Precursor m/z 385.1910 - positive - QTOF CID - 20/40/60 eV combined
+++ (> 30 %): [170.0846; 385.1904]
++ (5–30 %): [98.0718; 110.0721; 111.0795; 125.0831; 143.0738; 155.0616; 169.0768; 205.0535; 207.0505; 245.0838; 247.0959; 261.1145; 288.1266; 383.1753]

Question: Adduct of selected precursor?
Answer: [M+H]+
Question: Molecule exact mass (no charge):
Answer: 384.1829
Question: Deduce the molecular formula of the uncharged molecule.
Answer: C20H25ClN6
Question: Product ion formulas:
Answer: 205.0535 C11H10ClN2+; 170.0846 C11H10N2+; 125.0831 C5H9N4+
Question: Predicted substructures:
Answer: tertiary amine, benzene ring, pyrazole, aryl chloride
Question: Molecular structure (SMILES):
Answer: n1c(CN2Cc3cnn(-c4ccccc4Cl)c3CC(C)(C)C2)n[nH]c1CC
